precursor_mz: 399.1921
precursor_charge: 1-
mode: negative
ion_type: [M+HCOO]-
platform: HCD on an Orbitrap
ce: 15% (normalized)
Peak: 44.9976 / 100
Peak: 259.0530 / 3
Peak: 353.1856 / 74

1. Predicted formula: C21H26N2O3
2. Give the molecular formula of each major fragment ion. 353.1856 C21H25N2O3-, 44.9976 CHO2-
3. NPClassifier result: Alkaloids / Tryptophan alkaloids / Yohimbine-like alkaloids
4. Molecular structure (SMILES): COC(=O)C1C(O)CCC2CN3CCc4c([nH]c5ccccc45)C3CC21
5. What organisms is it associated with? Catharanthus roseus, Rauvolfia serpentina, Uncaria callophylla and 35 more
